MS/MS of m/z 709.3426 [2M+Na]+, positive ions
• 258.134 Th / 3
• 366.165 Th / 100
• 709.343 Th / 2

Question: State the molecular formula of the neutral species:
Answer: C16H21N7O2
Question: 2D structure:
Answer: Cc1cc(C(=O)NCCC(=O)N2CCN(c3ncccn3)CC2)[nH]n1
Question: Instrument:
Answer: Bruker timsTOF Pro 2
Question: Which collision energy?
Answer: 20/40/60 eV combined
Question: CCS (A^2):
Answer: 263.9
